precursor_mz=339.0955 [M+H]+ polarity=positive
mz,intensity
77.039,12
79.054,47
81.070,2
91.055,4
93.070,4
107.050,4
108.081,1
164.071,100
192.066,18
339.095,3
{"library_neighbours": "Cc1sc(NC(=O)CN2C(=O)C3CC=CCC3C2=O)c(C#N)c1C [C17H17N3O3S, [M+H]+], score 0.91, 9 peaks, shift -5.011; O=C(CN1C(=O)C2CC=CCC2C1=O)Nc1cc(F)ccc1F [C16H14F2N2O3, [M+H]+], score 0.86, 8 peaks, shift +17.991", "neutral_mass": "338.0878", "formula": "C16H13F3N2O3", "precursor_ion": "C16H14F3N2O3+", "diagnostic_ions": "77.039 = phenyl", "smiles": "O=C(CN1C(=O)C2CC=CCC2C1=O)Nc1ccc(F)c(F)c1F", "instrument": "Bruker timsTOF Pro 2", "collision_energy": "stepped 20/40/60 eV", "ccs": "173.8"}
